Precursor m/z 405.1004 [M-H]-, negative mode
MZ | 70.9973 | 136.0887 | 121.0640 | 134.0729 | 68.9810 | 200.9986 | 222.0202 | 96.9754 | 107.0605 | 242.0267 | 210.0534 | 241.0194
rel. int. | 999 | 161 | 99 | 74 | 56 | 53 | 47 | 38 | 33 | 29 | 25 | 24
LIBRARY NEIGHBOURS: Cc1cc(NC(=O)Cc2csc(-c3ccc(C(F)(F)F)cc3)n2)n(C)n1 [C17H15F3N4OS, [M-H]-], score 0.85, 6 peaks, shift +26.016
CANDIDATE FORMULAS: C19H17F3N4OS (+0.4 ppm), C14H15FN10O2S (-1.8 ppm), C16H21F2N2O6P (-7.0 ppm), C10H20F6N4O4S (-8.0 ppm), C18H27ClO4S2 (+9.2 ppm); 205 CHNOPSFCl formulas within 10 ppm
FORMULA: C19H17F3N4OS
FRAGMENTS: 134.0729 C7H8N3-, 107.0605 C6H7N2-
SMILES: Cn1nc2c(c1NC(=O)Cc1csc(-c3ccc(C(F)(F)F)cc3)n1)CCC2
INSTRUMENT: Bruker timsTOF Pro 2
COLLISION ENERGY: 60 eV
CCS: 203.9
